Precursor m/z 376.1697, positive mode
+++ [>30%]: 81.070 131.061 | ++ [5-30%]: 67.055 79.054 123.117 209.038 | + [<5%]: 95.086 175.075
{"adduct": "[M+H]+", "candidate_formulas": "C12H31ClN5O2PS (-0.1 ppm), C19H25N3O3S (+2.0 ppm), C14H23F2N7OS (-7.6 ppm), C12H26FN3O9 (-7.7 ppm), C16H21N7O4 (-8.2 ppm); 81 CHNOPSFCl formulas within 10 ppm", "formula": "C19H25N3O3S", "smiles": "CC(NC(=O)CN(c1cccc(C#N)c1)S(C)(=O)=O)C1CC2CCC1C2", "instrument": "Bruker timsTOF Pro 2", "collision_energy": "40 eV", "ccs": "191.1"}
